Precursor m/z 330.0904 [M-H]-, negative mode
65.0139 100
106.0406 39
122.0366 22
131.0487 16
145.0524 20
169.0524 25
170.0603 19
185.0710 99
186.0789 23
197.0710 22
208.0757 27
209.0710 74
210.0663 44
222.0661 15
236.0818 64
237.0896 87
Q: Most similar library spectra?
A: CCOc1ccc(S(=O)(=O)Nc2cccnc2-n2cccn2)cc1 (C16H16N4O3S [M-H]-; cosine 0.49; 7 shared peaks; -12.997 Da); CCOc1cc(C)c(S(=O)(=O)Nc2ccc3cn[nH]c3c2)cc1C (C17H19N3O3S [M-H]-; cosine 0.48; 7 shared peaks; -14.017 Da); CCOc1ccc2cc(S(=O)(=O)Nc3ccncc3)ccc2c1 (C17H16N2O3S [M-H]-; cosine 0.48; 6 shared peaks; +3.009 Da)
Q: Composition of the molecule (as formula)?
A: C16H17N3O3S
Q: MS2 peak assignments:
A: 131.0487 C7H5N3-
Q: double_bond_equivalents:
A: 10
Q: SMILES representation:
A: CCOc1ccc(S(=O)(=O)Nc2ccn3nccc3c2)cc1C
Q: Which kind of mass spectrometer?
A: Orbitrap ID-X
Q: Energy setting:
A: 60% (normalized)
